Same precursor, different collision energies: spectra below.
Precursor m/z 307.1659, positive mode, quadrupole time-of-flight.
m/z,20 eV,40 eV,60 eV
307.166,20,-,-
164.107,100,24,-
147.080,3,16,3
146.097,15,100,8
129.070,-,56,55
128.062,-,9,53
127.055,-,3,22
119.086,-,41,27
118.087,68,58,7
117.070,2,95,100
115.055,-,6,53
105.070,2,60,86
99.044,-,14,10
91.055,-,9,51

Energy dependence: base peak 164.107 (C10H14NO+) at low CE -> 117.070 (C9H9+) at high CE.
- Which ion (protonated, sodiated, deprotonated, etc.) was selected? [M+H]+
- Fragment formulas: 164.107 C10H14NO+; 147.080 C10H11O+; 146.097 C10H12N+; 129.070 C10H9+; 128.062 C10H8+; 127.055 C10H7+; 119.086 C9H11+; 118.087 C5H12NO2+
- Formula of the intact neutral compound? C16H22N2O4
- Resolved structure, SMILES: O=C(NCC1COCCO1)NCC1Cc2ccccc2CO1
- What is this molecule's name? 1-{[(3S)-3,4-dihydro-1H-2-benzopyran-3-yl]methyl}-3-[(1,4-dioxan-2-yl)methyl]urea
